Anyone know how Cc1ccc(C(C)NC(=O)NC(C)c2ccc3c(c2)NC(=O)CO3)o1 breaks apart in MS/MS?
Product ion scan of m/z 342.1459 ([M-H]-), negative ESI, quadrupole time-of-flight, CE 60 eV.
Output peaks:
<masses>119.0504 124.0776 144.0459 146.0616 147.0555 161.0716 163.0876 174.0561 175.0510 191.0813</masses>
<heights>23 3 62 100 5 5 30 10 3 3</heights>
<label>"C8H7O-" "C7H10NO-" "C9H6NO-" "C9H8NO-" "C8H7N2O-" "C9H9N2O-" "C9H11N2O-" "C10H8NO2-" "C9H7N2O2-" "C10H11N2O2-"</label>
